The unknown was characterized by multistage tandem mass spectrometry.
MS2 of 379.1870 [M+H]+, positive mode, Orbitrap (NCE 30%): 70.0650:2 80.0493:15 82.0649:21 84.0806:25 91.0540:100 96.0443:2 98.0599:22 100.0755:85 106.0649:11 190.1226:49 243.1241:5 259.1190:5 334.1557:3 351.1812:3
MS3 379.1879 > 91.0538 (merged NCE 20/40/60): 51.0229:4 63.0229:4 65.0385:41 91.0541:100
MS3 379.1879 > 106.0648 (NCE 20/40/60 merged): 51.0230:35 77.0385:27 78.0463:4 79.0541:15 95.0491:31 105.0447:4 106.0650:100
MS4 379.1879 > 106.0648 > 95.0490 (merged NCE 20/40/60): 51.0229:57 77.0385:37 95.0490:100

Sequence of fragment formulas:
C20H23N6O2+ -(C13H16N6O2)-> C7H7+
C20H23N6O2+ -(C13H15N5O2)-> C7H8N+
{"formula": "C20H22N6O2", "smiles": "O=C(CN1CCC(OCc2ccccc2)C1)Nc1cccc(-c2nn[nH]n2)c1"}
